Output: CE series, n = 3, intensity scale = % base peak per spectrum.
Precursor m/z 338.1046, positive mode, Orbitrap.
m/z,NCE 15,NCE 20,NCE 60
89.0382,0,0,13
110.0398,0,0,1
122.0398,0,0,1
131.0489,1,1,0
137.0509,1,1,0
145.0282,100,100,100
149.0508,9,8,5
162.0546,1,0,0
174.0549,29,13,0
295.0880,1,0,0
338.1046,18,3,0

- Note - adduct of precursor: [M+H]+
- Can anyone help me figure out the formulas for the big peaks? 174.0549 C10H8NO2+; 145.0282 C9H5O2+; 89.0382 C7H5+
- Give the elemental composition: C17H12FN5O2
- Structural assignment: O=C(NCc1nnnn1-c1ccc(F)cc1)c1cc2ccccc2o1
